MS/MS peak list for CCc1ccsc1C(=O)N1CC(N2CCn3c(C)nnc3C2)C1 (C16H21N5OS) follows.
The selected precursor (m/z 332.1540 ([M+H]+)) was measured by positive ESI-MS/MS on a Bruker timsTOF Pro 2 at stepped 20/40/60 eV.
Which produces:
strong (>30%): 139.0216 332.1547
medium (5-30%): 111.0266 165.1135 97.0108 141.0180 77.0386 122.0716
weak (<5%): 220.1200 137.0823 121.0109 96.0558
Collision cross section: 180.2
